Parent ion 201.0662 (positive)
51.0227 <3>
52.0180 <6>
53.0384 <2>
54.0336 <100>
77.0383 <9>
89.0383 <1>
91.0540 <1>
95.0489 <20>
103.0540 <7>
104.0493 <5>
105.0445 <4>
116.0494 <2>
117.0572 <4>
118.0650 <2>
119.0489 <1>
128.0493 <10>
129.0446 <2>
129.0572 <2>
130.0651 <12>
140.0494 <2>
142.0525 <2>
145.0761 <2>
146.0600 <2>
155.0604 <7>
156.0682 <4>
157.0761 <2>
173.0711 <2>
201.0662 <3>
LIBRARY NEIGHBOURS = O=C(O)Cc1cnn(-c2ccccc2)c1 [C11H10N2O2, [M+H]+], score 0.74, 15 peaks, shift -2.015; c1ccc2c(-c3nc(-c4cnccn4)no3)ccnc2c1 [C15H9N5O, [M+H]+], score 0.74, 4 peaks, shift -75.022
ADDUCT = [M+H]+
NEUTRAL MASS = 200.0586
CANDIDATE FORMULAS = C11H8N2O2 (+1.7 ppm), C5H14Cl2N4 (-3.1 ppm), C8H9FN2O3 (-4.0 ppm); 5 CHNOPSFCl formulas within 5 ppm
FORMULA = C11H8N2O2
SMILES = O=C(O)c1cnnc(-c2ccccc2)c1
INSTRUMENT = Orbitrap ID-X
COLLISION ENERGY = 60% (normalized)
